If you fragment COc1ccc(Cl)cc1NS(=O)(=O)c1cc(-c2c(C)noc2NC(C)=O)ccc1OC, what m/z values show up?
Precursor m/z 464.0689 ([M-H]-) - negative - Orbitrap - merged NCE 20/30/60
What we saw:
102.0342	28	C7H4N-
140.9979	23
156.9956	49
158.0603	44
160.0395	27
217.0975	31	C12H13N2O2-
243.0317	24
269.0478	22
323.0702	64
379.0521	32	C17H16ClN2O4S-
422.0578	49	C18H17ClN3O5S-
464.0685	100
